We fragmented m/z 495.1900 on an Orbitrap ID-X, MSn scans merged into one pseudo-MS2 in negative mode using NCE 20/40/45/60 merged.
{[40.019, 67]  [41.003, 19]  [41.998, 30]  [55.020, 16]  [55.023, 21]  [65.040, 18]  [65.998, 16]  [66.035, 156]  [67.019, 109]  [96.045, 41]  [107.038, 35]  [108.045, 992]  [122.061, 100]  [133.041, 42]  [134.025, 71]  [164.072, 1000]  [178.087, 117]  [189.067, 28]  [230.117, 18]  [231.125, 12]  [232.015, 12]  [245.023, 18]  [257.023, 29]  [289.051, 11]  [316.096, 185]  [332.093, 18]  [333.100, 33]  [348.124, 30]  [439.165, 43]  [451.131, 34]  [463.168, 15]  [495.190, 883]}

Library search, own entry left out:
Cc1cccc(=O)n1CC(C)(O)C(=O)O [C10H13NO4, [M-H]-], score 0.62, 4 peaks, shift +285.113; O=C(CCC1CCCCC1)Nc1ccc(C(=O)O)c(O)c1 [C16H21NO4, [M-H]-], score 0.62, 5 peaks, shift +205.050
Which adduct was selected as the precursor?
[M-H]-
Formula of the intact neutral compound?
C25H29ClN6O3
Assign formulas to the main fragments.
316.096 C15H15ClN5O-, 164.072 C9H10NO2-, 108.045 C6H6NO-
Sum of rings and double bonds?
14
Predicted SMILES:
N(C(=O)CC)c1cccc(Oc2nc(Nc3ccc(N4CCN(C)CC4)cc3OC)ncc2Cl)c1
